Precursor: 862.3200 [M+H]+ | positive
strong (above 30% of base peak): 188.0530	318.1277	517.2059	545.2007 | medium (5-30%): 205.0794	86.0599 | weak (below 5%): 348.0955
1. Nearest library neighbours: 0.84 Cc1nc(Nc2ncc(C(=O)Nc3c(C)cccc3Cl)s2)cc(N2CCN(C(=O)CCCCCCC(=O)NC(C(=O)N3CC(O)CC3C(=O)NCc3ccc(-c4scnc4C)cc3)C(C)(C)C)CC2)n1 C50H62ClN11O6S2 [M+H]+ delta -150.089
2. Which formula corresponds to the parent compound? C43H46F3N7O7S
3. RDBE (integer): 23
4. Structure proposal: CC(C)(C)C(NC(=O)COCCOc1ccc(-c2cc(Nc3ccc(OC(F)(F)F)cc3)ncn2)cc1)C(=O)N1CC(O)CC1C(=O)NCc1ccc(-c2scnc2C)cc1
5. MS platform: Orbitrap ID-X
6. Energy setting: NCE 30
